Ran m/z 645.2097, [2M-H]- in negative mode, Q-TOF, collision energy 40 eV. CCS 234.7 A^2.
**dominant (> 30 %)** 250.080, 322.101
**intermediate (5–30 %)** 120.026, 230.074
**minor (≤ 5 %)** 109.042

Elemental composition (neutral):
C15H15F2N3O3
Please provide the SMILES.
Cn1cc(C(=O)N(CCC(=O)O)Cc2cccc(F)c2F)cn1
